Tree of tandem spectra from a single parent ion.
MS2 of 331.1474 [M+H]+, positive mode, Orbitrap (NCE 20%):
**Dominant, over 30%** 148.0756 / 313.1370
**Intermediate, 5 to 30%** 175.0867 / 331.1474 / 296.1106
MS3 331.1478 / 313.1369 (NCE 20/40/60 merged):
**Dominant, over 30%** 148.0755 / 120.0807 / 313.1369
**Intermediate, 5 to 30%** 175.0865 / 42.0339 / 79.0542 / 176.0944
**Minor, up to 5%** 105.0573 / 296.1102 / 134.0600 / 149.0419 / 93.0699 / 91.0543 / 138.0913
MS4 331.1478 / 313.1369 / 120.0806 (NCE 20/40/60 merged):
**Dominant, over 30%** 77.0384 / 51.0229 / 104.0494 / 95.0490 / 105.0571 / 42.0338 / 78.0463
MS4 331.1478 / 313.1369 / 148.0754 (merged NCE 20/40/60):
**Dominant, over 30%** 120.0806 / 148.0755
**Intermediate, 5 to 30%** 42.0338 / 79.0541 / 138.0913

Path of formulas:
C18H23N2O2S+, minus H2O gives C18H21N2OS+, minus C10H11NOS gives C8H10N+
C18H23N2O2S+, minus H2O gives C18H21N2OS+, minus C9H11NS gives C9H10NO+
formula: C18H22N2O2S
smiles: CN(C)c1cccc(C(=O)NCC2(O)CCCc3sccc32)c1
